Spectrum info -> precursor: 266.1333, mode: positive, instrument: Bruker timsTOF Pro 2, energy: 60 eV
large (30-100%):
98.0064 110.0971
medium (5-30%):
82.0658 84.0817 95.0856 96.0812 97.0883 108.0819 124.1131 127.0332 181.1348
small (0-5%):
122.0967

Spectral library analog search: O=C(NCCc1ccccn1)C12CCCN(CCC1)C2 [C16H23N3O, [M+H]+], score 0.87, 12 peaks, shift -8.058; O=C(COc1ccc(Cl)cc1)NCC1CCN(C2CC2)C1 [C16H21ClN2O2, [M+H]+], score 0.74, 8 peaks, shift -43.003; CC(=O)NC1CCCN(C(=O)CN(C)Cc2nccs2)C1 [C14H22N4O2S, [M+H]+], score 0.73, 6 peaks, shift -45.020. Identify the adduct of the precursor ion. [M+H]+. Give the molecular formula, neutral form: C13H19N3OS. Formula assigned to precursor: C13H20N3OS+. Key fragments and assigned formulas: 124.1131 C8H14N+, 110.0971 C7H12N+, 98.0064 C4H4NS+, 96.0812 C6H10N+, 82.0658 C5H8N+. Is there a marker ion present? 84.0817 = tetrahydropyridinium (piperidine type). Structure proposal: O=C(NCc1nccs1)C12CCCN(CCC1)C2.
